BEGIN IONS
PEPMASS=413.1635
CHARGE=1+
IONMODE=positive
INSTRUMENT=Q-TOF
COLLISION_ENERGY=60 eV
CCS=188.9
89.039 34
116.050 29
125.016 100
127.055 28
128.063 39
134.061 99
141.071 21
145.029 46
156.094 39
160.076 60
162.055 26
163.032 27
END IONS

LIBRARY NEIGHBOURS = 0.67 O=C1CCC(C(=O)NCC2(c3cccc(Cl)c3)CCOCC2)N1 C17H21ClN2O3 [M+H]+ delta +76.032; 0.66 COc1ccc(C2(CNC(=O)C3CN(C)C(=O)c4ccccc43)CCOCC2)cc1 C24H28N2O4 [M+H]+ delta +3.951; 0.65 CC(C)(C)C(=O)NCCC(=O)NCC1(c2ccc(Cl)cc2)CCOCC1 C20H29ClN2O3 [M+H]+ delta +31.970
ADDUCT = [M+H]+
FORMULA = C23H25ClN2O3
FRAGMENTS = 160.076 C10H10NO+, 134.061 C8H8NO+, 125.016 C7H6Cl+
GROUPS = amide, lactam, benzene ring, aryl chloride
NAME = N-{[4-(3-chlorophenyl)oxan-4-yl]methyl}-2-methyl-1-oxo-1,2,3,4-tetrahydroisoquinoline-4-carboxamide
SMILES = CN1CC(C(=O)NCC2(c3cccc(Cl)c3)CCOCC2)c2ccccc2C1=O
